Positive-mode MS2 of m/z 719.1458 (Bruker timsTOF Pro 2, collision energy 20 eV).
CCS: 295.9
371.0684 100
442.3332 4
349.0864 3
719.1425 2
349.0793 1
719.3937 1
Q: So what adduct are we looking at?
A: [2M+Na]+
Q: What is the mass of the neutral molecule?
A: 348.0780
Q: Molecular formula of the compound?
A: C16H16N2O5S
Q: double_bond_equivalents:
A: 10
